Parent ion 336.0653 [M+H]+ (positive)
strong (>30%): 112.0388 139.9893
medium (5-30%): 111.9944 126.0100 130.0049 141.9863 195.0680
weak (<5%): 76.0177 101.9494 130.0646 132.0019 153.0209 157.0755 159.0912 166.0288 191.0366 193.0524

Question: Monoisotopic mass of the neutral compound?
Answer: 335.0592
Question: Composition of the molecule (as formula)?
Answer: C16H15Cl2N3O
Question: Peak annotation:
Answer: 195.0680 C10H12ClN2+, 153.0209 C7H6ClN2+, 139.9893 C6H3ClNO+, 126.0100 C6H5ClN+, 111.9944 C5H3ClN+
Question: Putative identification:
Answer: 2-chloro-N-[3-chloro-2-(1-pyrrolidinyl)phenyl]nicotinamide
Question: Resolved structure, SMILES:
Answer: O=C(Nc1cccc(Cl)c1N1CCCC1)c1cccnc1Cl
Question: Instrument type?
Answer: Orbitrap ID-X
Question: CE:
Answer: NCE 60%
